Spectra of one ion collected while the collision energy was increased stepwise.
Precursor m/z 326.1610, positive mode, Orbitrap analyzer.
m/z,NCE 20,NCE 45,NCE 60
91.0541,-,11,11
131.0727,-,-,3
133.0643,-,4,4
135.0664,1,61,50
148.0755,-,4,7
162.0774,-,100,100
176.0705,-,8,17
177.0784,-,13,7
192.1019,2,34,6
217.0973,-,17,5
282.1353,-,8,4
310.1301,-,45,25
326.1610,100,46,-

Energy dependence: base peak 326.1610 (C17H20N5O2+) at low CE -> 162.0774 (C7H8N5+) at high CE.
adduct	[M+H]+
formula	C17H19N5O2
smiles	COc1cc2c(cc1OC)CN(c1ccc3nnc(C)n3n1)CC2
